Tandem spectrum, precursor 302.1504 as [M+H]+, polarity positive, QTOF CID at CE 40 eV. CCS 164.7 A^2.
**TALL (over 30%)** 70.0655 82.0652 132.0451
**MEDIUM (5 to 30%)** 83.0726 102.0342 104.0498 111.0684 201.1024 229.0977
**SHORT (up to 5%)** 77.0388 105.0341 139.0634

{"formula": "C16H19N3O3", "fragments": "229.0977 C13H13N2O2+, 201.1024 C12H13N2O+, 132.0451 C8H6NO+, 111.0684 C6H9NO+, 104.0498 C7H6N+, 83.0726 C5H9N+, 82.0652 C5H8N+, 70.0655 C4H8N+", "name": "1-[2-(2-cyanophenoxy)acetyl]-N,N-dimethylpyrrolidine-2-carboxamide", "smiles": "c1cccc(OCC(=O)N2CCCC2C(=O)N(C)C)c1C#N"}
